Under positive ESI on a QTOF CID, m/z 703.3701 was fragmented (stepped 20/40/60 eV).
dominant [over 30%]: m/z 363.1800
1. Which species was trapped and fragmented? [2M+Na]+
2. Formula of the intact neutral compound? C19H24N4O2
3. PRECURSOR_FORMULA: C38H48N8NaO4+
